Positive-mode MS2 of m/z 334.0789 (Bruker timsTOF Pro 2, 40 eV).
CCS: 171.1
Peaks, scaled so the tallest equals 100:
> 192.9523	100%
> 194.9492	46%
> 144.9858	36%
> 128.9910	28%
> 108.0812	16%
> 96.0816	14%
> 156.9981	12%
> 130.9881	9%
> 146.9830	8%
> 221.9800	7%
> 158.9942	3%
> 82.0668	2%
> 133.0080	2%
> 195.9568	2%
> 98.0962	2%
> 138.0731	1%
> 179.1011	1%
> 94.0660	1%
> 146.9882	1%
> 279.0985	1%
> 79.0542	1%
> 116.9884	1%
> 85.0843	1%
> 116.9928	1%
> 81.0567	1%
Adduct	[M+NH4]+
Formula	C13H14ClFN2O2S
Smiles	N#CCCN(CC1CC1)S(=O)(=O)c1ccc(F)cc1Cl
